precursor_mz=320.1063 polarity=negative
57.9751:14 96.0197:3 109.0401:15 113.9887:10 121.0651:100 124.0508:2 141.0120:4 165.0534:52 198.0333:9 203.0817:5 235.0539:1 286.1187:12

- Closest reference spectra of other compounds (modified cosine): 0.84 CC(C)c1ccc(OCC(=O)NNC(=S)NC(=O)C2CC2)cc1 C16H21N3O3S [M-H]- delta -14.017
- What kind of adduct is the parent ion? [M-H]-
- Candidate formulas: C8H22ClFN5O3P (+0.9 ppm), C13H21FNO5P (-1.7 ppm), C15H19N3O3S (-3.5 ppm); 26 CHNOPSFCl formulas within 5 ppm
- What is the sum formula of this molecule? C15H19N3O3S
- Which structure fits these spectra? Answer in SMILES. Cc1cccc(C)c1OCC(=O)NNC(=S)NC(=O)C1CC1
- Identity: N-({2-[(2,6-dimethylphenoxy)acetyl]hydrazino}carbothioyl)cyclopropanecarboxamide
- Which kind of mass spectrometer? Orbitrap ID-X
- Energy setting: 30% (normalized)
